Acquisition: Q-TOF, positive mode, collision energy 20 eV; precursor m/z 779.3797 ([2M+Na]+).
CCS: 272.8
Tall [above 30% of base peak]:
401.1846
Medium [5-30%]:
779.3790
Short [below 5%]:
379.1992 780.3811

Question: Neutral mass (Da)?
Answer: 378.1943
Question: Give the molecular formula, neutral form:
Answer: C23H26N2O3
